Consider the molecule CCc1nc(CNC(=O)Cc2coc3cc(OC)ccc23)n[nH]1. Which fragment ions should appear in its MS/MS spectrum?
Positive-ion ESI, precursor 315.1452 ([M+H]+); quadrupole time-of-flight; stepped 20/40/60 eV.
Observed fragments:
+++ above 30% of base peak:
161.060 [C10H9O2+]; 189.056 [C11H9O3+]
++ 5-30%:
90.047 [C7H6+]; 103.054 [C8H7+]; 110.072 [C5H8N3+]; 118.042; 127.098 [C5H11N4+]; 133.065 [C9H9O+]; 146.037; 315.146 [C16H19N4O3+]
+ below 5%:
77.039 [C6H5+]; 79.055; 89.039 [C7H5+]; 105.070 [C8H9+]; 297.136 [C16H17N4O2+]
CCS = 176.2
